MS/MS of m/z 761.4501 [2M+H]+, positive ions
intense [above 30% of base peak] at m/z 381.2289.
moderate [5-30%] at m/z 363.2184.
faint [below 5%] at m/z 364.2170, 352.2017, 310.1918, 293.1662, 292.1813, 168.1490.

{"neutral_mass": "380.2212", "formula": "C22H28N4O2", "precursor_ion": "C44H57N8O4+", "fragments": "381.2289 C22H29N4O2+, 363.2184 C22H27N4O+, 293.1662 C19H21N2O+", "groups": "amide, primary amine, benzene ring, pyridine, piperidine", "smiles": "Cc1ccc(-c2cncc(C(=O)N3CCCCC3CNC(=O)CCN)c2)cc1", "name": "3-amino-N-({1-[5-(4-methylphenyl)pyridine-3-carbonyl]piperidin-2-yl}methyl)propanamide", "instrument": "Bruker timsTOF Pro 2", "collision_energy": "40 eV", "ccs": "278.9"}
